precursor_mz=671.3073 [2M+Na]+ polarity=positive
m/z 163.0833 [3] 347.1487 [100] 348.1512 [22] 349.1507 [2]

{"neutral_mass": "324.1586", "formula": "C18H20N4O2", "fragments": "347.1487 C18H20N4NaO2+", "instrument": "Bruker timsTOF Pro 2", "collision_energy": "40 eV", "ccs": "244.8"}
